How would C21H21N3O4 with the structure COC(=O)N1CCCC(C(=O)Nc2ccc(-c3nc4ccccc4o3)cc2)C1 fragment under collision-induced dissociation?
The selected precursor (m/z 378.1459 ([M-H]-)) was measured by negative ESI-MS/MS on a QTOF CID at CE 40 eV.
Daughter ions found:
mz,intensity,formula
209.0728,100,C13H9N2O-
378.1468,60,C21H20N3O4-
124.0409,44,C6H6NO2-
96.0096,12,
100.0403,3,C4H6NO2-
262.0628,3,
303.1136,3,C19H15N2O2-
99.0449,2,C5H7O2-
Collision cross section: 203.2
